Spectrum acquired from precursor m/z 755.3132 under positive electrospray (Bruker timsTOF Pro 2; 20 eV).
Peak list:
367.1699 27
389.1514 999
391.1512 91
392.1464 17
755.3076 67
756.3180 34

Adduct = [2M+Na]+
Neutral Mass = 366.1613
Formula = C18H26N2O4S
Rdbe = 7
